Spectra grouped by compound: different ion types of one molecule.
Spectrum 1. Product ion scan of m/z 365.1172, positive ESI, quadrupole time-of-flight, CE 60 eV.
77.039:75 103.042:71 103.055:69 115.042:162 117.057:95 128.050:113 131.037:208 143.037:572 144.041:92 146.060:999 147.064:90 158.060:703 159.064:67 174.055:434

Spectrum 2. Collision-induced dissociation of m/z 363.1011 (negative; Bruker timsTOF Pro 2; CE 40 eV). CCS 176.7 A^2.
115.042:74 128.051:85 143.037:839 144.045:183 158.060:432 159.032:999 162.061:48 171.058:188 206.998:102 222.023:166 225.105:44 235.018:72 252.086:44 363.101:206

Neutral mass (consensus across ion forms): 364.1099 from 365.1172 as [M+H]+, 364.1084 from 363.1011 as [M-H]-
Question: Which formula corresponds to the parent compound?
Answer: C17H20N2O5S
Question: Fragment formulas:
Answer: from the [M+H]+ precursor, 158.060 C10H8NO+, 146.060 C9H8NO+, 128.050 C9H6N+, 115.042 C8H5N+, 77.039 C6H5+
Question: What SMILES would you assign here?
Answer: COc1ccc(S(=O)(=O)N2CCCC(CC(=O)O)C2)c2ncccc12
